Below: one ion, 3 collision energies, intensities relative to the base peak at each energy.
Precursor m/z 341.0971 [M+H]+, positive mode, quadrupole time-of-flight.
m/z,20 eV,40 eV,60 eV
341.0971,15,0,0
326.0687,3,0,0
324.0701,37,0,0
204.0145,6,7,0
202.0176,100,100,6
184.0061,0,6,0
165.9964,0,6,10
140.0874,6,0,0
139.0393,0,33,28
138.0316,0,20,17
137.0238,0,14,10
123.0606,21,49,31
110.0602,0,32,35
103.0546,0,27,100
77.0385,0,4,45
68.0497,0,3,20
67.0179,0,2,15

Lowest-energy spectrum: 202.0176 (C7H8NO4S+) on top. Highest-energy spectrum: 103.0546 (C8H7+) on top.
formula: C15H17FN2O4S
smiles: Cc1oc(C)c(S(N)(=O)=O)c1C(=O)NCCc1ccc(F)cc1
